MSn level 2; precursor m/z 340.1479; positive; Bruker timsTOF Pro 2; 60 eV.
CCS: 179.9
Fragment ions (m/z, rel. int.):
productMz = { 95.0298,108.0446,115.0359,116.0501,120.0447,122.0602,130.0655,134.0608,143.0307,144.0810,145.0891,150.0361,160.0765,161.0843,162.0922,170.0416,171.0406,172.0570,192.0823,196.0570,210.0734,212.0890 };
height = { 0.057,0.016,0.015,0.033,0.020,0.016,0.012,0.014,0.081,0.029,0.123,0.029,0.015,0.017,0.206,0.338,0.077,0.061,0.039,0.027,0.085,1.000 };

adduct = [M+H]+
formula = C16H19F2N3O3
rdbe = 8
smiles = O=C(NC1CCCN(c2ccc(OC(F)F)cc2)C1=O)N1CCC1
name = N-{1-[4-(difluoromethoxy)phenyl]-2-oxopiperidin-3-yl}azetidine-1-carboxamide
